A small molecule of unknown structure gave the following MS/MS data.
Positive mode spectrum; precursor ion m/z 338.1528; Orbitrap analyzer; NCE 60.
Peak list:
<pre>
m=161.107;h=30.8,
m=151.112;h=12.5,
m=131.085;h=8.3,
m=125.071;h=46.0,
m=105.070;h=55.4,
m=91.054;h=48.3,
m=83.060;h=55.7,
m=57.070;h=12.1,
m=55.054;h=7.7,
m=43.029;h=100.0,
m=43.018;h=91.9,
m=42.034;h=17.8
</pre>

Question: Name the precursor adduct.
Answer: [M+H]+
Question: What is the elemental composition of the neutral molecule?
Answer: C16H23N3O3S
Question: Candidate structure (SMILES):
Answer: Cc1nc(C(C)(C)NS(=O)(=O)c2ccc(C(C)(C)C)cc2)no1
